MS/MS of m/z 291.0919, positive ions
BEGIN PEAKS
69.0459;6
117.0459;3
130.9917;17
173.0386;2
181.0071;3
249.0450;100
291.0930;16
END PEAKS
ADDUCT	[M+H]+
FORMULA	C13H14N4O2S
FRAGMENTS	249.0450 C10H9N4O2S+, 181.0071 C7H5N2O2S+, 130.9917 C3H3N2O2S+, 117.0459 C7H5N2+, 69.0459 C3H5N2+
SMILES	CC(C)n1cc(S(=O)(=O)Nc2ccccc2C#N)cn1
INSTRUMENT	Bruker timsTOF Pro 2
COLLISION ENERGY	20 eV
CCS	163.4
